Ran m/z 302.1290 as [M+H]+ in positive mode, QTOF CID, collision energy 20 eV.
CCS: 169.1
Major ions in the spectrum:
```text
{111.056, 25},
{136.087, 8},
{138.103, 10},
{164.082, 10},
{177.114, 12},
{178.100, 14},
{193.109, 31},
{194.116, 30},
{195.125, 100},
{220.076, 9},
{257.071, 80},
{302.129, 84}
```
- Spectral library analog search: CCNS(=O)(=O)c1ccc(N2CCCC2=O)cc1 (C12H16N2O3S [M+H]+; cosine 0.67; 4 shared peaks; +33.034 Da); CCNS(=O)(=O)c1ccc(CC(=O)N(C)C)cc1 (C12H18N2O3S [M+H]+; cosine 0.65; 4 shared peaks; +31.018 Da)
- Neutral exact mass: 301.1209
- Best-fit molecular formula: C11H19N5O3S
- Which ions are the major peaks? 257.071 C9H13N4O3S+; 195.125 C9H15N4O+; 193.109 C9H13N4O+
- Give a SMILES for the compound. CCNS(=O)(=O)NC1CC(=O)N(C)C1c1ccnn1C
- Identity: (4R,5R)-4-[(ethylsulfamoyl)amino]-1-methyl-5-(1-methyl-1H-pyrazol-5-yl)pyrrolidin-2-one
